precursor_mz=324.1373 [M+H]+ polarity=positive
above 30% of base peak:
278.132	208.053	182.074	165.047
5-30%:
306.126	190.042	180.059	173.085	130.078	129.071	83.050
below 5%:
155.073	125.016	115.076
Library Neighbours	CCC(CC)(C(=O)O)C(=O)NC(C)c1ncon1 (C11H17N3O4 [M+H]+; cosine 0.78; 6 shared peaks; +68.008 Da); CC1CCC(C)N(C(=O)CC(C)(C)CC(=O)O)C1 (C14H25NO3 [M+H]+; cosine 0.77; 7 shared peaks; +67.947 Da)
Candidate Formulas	C14H23ClFNO4 (+0.2 ppm), C18H17F4N (+1.0 ppm), C23H17NO (-3.1 ppm), C17H22ClNO3 (+3.7 ppm), C11H22F4NO3P (+8.3 ppm); 43 CHNOPSFCl formulas within 10 ppm
Formula	C17H22ClNO3
Precursor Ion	C17H23ClNO3+
Fragments	278.132 C16H21ClNO+; 208.053 C11H11ClNO+; 165.047 C10H10Cl+
Neutral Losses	CH2O2 (formic acid (or H2O + CO)) to 278.132
Smiles	CC1CN(C(=O)CC(C)(C)CC(=O)O)Cc2c(Cl)cccc21
Instrument	Bruker timsTOF Pro 2
Collision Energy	40 eV
Ccs	173.1
